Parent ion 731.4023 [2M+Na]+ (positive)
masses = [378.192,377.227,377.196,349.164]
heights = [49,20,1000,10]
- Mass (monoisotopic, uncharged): 354.2056
- Which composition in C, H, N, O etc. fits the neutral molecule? C20H26N4O2
- Tentative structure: COc1ccccc1CN(C(=O)Nc1cc(C2CCC2)nn1C)C1CC1
- Instrument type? Bruker timsTOF Pro 2
- CE: 20/40/60 eV combined
- Collision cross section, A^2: 267.0
